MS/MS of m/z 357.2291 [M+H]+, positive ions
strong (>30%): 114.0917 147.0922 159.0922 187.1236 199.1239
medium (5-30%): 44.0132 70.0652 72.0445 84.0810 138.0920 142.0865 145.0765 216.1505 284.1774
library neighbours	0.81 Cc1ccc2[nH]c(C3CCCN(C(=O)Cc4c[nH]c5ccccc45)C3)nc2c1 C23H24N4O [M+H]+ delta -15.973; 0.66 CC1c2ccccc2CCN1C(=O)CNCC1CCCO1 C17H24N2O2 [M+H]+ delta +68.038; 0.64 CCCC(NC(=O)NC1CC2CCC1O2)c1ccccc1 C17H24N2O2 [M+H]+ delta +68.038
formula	C20H28N4O2
precursor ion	C20H29N4O2+
fragments	199.1239 C13H15N2+, 187.1236 C12H15N2+, 159.0922 C10H11N2+, 147.0922 C9H11N2+, 114.0917 C6H12NO+
smiles	CCNC(=O)CCCC(=O)N1CCCC(c2nc3ccc(C)cc3[nH]2)C1
instrument	Orbitrap ID-X
collision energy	NCE 60
